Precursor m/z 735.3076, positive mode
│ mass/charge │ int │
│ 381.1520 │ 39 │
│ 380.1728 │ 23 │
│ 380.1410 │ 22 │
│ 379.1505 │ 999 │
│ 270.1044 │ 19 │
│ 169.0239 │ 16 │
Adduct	[2M+Na]+
Neutral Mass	356.1597
Formula	C17H20N6O3
Instrument	Bruker timsTOF Pro 2
Collision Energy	60 eV
Ccs	272.0
